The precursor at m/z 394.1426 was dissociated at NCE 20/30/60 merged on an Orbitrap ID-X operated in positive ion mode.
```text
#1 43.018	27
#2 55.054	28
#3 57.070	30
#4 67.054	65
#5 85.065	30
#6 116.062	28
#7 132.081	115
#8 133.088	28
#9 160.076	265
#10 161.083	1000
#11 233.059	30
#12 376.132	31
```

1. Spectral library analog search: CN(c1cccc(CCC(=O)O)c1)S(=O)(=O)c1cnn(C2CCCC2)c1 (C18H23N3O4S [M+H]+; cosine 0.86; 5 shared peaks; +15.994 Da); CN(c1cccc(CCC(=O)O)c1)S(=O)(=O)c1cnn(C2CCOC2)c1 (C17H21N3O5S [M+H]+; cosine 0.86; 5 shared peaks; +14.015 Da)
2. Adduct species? [M+H]+
3. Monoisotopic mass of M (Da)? 393.1358
4. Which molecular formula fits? C18H23N3O5S
5. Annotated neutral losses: H2O (water) to 376.132
6. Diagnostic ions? 57.070 = butyl cation
7. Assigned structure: c1(S(=O)(=O)N(C)c2cccc(CCC(=O)O)c2)cnn(C2CCOCC2)c1
